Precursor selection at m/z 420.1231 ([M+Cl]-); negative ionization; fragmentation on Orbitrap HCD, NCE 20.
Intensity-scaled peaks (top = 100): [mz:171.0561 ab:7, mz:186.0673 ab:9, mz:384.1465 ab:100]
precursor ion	C22H19ClN5O2-
fragments	384.1465 C22H18N5O2-, 186.0673 C10H8N3O-, 171.0561 C10H7N2O-
neutral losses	ClH (hydrogen chloride) to 384.1465
formula	C22H19N5O2
smiles	c1cccc(-c2ccc(=O)n(CCNC(=O)c3cc(-c4ccccc4)n[nH]3)n2)c1
